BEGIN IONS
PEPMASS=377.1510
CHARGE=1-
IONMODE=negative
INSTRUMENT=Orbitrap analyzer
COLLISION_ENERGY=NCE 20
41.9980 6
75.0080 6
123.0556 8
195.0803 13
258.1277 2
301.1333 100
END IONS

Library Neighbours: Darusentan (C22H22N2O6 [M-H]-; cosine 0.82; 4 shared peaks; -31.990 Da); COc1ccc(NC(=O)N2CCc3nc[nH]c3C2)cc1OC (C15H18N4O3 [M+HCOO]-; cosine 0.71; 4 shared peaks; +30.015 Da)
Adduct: [M-H]-
Candidate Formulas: C13H24FN6O4P (+0.6 ppm), C22H22N2O4 (+0.8 ppm), C21H27ClO4 (-4.0 ppm); 49 CHNOPSFCl formulas within 5 ppm
Formula: C22H22N2O4
Precursor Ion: C22H21N2O4-
Fragments: 301.1333 C20H17N2O-
Class: Diphenylmethanes
Smiles: COC(c1ccccc1)(c1ccccc1)C(Oc1nc(C)cc(C)n1)C(=O)O
Name: Ambrisentan
